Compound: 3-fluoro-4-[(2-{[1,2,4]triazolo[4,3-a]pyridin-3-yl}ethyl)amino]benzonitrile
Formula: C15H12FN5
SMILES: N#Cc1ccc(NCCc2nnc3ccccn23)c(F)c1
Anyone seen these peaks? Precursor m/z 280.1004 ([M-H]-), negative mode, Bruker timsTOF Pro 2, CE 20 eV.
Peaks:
[
[132.0570,100]
[135.0371,9]
[280.1008,20]
]
Collision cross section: 163.3
